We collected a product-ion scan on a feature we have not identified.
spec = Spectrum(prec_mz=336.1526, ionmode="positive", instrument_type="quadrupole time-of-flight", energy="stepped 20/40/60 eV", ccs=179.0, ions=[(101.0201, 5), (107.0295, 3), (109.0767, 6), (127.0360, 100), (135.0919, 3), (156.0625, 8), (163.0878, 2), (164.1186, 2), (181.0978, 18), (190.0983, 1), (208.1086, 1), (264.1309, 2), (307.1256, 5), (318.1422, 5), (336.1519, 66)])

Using [M+H]+, the arithmetic 336.1526 - 1.0073 gives 335.1453 Da for M.
Exam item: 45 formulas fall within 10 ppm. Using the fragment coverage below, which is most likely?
C12H17N9O3 -0.3 ppm, 98%
C17H19F2N3O2 +2.4 ppm, 100%
C10H16F3N9O +7.0 ppm, 99%
Result: C17H19F2N3O2 explains the most MS/MS signal at +2.4 ppm, RDBE 9.
MS2 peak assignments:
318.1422 C17H18F2N3O+, loss of water (H2O)
307.1256 C16H17F2N2O2+, loss of CH3N
181.0978 C9H13N2O2+, loss of C8H7F2N
156.0625 C8H8F2N+, loss of C9H12N2O2
127.0360 C7H5F2+, loss of C10H15N3O2
Substructure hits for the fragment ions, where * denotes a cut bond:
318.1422 *C(=O)C1CN(Cc2ccc(F)c(F)c2)CC1c1cnn(C)c1C
127.0360 *Cc1ccc(F)c(F)c1
Correct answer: Cc1c(C2CN(Cc3ccc(F)c(F)c3)CC2C(=O)O)cnn1C with formula C17H19F2N3O2
